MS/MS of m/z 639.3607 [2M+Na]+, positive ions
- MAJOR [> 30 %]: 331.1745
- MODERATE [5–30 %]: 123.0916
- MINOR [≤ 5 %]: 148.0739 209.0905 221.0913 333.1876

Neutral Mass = 308.1848
Formula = C15H24N4O3
Fragments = 331.1745 C15H24N4NaO3+; 148.0739 C7H11NNaO+; 123.0916 C7H11N2+
Smiles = N(Cc1cn(C)nc1CC)C(=O)N1CC(C)CC(C(=O)O)C1
Name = 1-{[(3-ethyl-1-methyl-1H-pyrazol-4-yl)methyl]carbamoyl}-5-methylpiperidine-3-carboxylic acid
Instrument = Bruker timsTOF Pro 2
Collision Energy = stepped 20/40/60 eV
Ccs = 237.7
